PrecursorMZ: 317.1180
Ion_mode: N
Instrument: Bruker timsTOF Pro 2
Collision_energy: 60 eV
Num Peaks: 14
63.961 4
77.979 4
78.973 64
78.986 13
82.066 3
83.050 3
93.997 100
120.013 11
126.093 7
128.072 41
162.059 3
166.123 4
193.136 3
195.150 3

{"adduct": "[M-H]-", "formula": "C13H22N2O5S", "rdbe": "4", "smiles": "CS(=O)(=O)N1CCCC(C(=O)NC2(C(=O)O)CCCC2)C1"}
